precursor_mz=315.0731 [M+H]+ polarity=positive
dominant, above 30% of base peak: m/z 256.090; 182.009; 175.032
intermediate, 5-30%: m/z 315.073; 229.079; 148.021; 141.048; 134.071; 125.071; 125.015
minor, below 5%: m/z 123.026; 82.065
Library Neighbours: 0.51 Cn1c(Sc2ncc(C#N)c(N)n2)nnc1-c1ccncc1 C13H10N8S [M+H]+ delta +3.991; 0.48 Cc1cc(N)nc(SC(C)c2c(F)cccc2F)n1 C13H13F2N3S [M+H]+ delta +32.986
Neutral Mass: 314.0660
Formula: C15H14N4S2
Rdbe: 11
Smiles: Cc1cc(C)nc(Sc2ncnc3sc4c(c23)CCC4)n1
Instrument: Orbitrap ID-X
Collision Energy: NCE 60
